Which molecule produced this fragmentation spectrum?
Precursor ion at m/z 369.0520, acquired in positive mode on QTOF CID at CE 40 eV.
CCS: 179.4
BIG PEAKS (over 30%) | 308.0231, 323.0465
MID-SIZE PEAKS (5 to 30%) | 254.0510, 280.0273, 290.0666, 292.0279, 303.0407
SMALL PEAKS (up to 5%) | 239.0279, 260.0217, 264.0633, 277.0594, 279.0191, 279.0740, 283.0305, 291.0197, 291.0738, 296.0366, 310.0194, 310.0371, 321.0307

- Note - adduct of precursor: [M+H]+
- Monoisotopic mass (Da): 368.0442
- Elemental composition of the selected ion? C16H12F3N2O3S+
- Which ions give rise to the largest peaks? 323.0465 C15H10F3N2OS+, 321.0307 C15H8F3N2OS+, 308.0231 C14H7F3N2OS+, 277.0594 C14H8F3N2O+, 254.0510 C14H10N2OS+
- Formula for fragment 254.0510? C14H10N2OS+
- NEUTRAL_LOSSES: CH2O2 (formic acid (or H2O + CO)) to 323.0465
- Anyone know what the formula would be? C16H11F3N2O3S
- What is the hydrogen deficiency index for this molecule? 11
- Which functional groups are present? carboxylic acid; methoxy; nitrile; thioether; benzene ring; pyridine; trifluoromethyl
- In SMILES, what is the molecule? COc1ccc(-c2cc(C(F)(F)F)c(C#N)c(SCC(=O)O)n2)cc1
